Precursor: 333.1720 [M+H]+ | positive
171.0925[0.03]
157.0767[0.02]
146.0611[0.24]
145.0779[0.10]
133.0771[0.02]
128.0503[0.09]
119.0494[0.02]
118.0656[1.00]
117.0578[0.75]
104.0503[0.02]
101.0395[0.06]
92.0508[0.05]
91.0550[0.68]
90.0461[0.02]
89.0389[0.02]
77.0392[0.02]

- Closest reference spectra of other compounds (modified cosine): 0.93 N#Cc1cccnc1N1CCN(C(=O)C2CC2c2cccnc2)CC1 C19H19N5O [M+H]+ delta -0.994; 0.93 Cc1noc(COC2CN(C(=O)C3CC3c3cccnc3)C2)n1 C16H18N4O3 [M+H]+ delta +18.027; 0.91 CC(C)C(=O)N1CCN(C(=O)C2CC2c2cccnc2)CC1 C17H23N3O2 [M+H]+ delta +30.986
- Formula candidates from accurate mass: C8H23F2N8O2P (-0.7 ppm), C20H20N4O (+3.0 ppm), C17H30ClO2P (-7.4 ppm), C9H26ClFN8S (-8.0 ppm); 40 CHNOPSFCl formulas within 10 ppm
- Which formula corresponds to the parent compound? C20H20N4O
- Which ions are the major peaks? 118.0656 C8H8N+, 117.0578 C8H7N+, 91.0550 C7H7+
- Identify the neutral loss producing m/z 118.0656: C12H13N3O
- Functional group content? amide; aniline nitrogen; nitrile; benzene ring; pyridine; piperazine
- Connectivity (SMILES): N#Cc1ccccc1N1CCN(C(=O)C2CC2c2cccnc2)CC1
- Which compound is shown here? 2-{4-[(1R,2R)-2-(pyridin-3-yl)cyclopropanecarbonyl]piperazin-1-yl}benzonitrile
- Which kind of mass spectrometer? Bruker timsTOF Pro 2
- Collision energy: 60 eV
- Collision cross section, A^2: 176.9
